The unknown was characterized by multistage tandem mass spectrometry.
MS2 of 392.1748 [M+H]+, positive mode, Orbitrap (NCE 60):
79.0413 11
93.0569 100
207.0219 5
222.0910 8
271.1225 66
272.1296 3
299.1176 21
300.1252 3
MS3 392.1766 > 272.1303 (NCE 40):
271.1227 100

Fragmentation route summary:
C26H22N3O+ -(C7H6NO)-> C19H16N2+
FORMULA	C26H21N3O
NAME	Linopirdine
SMILES	O=C1N(c2ccccc2)c2ccccc2C1(Cc1ccncc1)Cc1ccncc1
